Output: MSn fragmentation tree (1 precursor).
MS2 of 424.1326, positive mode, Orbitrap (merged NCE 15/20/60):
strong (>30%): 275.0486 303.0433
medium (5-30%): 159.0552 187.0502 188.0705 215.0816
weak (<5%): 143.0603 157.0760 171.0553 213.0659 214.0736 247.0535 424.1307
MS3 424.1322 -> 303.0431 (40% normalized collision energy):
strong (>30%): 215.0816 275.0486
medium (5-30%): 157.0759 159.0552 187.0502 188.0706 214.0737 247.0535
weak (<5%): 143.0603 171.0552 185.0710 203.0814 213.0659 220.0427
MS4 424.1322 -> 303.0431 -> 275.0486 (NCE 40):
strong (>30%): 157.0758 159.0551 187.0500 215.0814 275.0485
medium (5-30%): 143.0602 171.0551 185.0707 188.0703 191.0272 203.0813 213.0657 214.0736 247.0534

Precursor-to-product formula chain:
C22H22N3O4S+ -(C8H11N)-> C14H11N2O4S+ -(CO)-> C13H11N2O3S+
1. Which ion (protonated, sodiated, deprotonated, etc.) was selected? [M+H]+
2. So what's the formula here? C22H21N3O4S
3. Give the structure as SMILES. Cc1ccc(NC(=O)CSc2nccn(-c3ccc4c(c3)OCCO4)c2=O)c(C)c1
